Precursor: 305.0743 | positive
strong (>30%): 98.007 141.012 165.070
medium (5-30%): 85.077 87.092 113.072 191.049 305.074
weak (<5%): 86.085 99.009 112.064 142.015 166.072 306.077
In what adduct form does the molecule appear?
[M+H]+
Best-fit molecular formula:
C10H16N4O3S2
What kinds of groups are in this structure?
sulfonamide; urea; piperazine; thiazole
Proposed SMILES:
CS(=O)(=O)N1CCN(C(=O)NCc2nccs2)CC1
Instrument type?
Bruker timsTOF Pro 2
CE:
20/40/60 eV combined
Collision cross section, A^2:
156.4
